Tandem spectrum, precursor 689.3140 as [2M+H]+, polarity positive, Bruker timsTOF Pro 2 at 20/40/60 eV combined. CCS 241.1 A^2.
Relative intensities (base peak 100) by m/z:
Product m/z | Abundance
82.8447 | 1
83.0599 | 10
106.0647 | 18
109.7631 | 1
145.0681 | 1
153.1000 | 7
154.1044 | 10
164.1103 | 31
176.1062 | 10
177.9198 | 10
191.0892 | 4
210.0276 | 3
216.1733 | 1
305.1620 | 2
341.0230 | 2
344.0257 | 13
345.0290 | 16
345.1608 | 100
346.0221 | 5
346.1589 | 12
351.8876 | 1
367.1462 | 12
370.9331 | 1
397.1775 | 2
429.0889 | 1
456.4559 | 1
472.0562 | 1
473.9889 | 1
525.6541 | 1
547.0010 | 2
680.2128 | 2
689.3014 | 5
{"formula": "C19H21FN2O3", "smiles": "COc1cc(C(=O)NCc2ccc(NC(=O)C(C)C)cc2)ccc1F", "name": "4-fluoro-3-methoxy-N-{[4-(2-methylpropanamido)phenyl]methyl}benzamide"}
